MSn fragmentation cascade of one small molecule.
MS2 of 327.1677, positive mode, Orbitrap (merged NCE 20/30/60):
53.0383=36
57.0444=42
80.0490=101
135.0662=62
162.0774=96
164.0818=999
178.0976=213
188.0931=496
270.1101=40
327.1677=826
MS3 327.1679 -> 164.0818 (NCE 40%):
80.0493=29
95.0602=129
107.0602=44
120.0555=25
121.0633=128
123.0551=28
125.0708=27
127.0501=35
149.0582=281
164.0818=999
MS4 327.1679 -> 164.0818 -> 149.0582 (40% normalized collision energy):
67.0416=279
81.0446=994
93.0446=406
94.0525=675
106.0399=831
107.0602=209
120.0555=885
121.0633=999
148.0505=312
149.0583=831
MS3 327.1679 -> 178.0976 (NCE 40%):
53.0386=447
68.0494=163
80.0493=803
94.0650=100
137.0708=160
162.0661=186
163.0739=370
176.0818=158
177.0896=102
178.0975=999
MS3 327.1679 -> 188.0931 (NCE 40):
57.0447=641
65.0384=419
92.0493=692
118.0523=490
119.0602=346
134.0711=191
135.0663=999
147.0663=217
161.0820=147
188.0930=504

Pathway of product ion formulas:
C15H19N8O+ -(C7H9N5)-> C8H10N3O+ -(CH3)-> C7H7N3O+
C15H19N8O+ -(C6H7N5)-> C9H12N3O+
C15H19N8O+ -(C6H9N3O)-> C9H10N5+
Which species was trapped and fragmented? [M+H]+. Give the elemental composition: C15H18N8O. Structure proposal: C1(N(C)c2nccn(C)c2=O)CN(c2ccc3nnc(C)n3n2)C1.
